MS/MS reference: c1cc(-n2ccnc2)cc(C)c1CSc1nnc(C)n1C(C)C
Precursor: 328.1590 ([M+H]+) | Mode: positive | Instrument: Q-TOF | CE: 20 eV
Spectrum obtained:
1) [84.0564, 0.04] C3H6N3+
2) [126.1031, 0.33] C6H12N3+
3) [171.0923, 0.28] C11H11N2+
4) [172.0994, 0.18] C11H12N2+
5) [203.0642, 1.00] C11H11N2S+
6) [286.1132, 0.07] C14H16N5S+
7) [328.1603, 0.77] C17H22N5S+
